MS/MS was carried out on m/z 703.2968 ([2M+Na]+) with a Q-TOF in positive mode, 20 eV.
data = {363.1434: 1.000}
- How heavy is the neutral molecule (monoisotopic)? 340.1535
- Formula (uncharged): C18H20N4O3
